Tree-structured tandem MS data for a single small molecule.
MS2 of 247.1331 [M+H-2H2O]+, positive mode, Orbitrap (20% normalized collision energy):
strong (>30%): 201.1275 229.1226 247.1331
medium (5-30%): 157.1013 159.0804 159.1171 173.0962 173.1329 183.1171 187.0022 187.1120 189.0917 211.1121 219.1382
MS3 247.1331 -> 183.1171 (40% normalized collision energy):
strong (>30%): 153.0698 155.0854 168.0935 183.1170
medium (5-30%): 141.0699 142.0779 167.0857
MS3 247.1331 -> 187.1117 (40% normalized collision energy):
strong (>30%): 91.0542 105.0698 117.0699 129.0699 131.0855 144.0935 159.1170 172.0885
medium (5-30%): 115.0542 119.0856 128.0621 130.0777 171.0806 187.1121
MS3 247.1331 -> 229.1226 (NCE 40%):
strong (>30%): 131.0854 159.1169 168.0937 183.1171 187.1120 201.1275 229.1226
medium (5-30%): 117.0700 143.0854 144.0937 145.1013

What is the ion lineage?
C15H19O3+ -(CH4O3)-> C14H15+
C15H19O3+ -(C2H4O2)-> C13H15O+
C15H19O3+ -(H2O)-> C15H17O2+
- Composition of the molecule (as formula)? C15H22O5
- Candidate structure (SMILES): C=C1C(=O)OC2C1CCC(C)C(CCC(=O)O)C2(C)O
